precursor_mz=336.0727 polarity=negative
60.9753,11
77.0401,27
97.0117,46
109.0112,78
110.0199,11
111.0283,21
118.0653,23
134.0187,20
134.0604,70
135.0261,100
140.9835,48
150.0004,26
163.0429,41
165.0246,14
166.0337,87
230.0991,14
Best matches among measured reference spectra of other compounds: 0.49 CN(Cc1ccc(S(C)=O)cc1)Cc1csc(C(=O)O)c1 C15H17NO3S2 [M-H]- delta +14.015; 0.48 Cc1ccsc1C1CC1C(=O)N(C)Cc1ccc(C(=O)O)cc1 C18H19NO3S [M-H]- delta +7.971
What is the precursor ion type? [M-H]-
Determine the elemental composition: C16H19NO3S2
Structure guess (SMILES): CN(Cc1ccc(S(C)=O)cc1)Cc1cc(C(=O)O)sc1C
Library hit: 4-({[(4-methanesulfinylphenyl)methyl](methyl)amino}methyl)-5-methylthiophene-2-carboxylic acid
Which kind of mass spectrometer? Bruker timsTOF Pro 2
Energy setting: 40 eV
Collision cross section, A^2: 174.0
